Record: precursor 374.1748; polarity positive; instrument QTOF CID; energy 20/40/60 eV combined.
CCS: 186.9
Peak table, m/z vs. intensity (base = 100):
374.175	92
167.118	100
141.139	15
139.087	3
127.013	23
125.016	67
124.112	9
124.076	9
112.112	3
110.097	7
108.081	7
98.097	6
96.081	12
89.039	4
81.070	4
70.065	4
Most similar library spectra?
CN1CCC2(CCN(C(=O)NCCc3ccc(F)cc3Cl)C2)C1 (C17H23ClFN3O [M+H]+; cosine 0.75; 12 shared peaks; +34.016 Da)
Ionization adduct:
[M+H]+
Exact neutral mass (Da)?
373.1669
Formula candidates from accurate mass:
C19H24ClN5O (+1.6 ppm), C19H23F4NO2 (+2.8 ppm), C22H22F3NO (+5.8 ppm), C21H27NO3S (-9.8 ppm); 73 CHNOPSFCl formulas within 10 ppm
So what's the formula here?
C19H24ClN5O
Peak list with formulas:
167.118 C9H15N2O+; 141.139 C8H17N2+; 125.016 C7H6Cl+
Which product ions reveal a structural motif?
125.016 = chlorobenzyl; 70.065 = pyrrolinium (proline/pyrrolidine immonium)
Molecular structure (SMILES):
CN1CCC2(CCN(C(=O)Nc3cnn(Cc4ccc(Cl)cc4)c3)C2)C1
